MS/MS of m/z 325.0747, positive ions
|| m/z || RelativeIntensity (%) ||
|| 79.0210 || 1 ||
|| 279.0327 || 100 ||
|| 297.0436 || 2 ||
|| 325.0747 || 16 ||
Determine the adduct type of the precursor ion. [M+H]+. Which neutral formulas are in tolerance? C15H14ClFN2O3 (-0.8 ppm), C9H15ClFN6O2P (+2.3 ppm), C10H14ClF5N2O2 (+3.2 ppm), C16H9F5N2 (-3.6 ppm); 42 CHNOPSFCl formulas within 5 ppm. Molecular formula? C15H14ClFN2O3. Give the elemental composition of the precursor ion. C15H15ClFN2O3+. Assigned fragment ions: 279.0327 C13H9ClFN2O2+. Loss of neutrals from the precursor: C2H6O (ethanol) to 279.0327. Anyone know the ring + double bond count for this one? 9. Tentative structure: CCOC(=O)c1nn(-c2ccc(F)cc2Cl)c(C)c1C(C)=O. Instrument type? Orbitrap ID-X. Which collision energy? NCE 15.
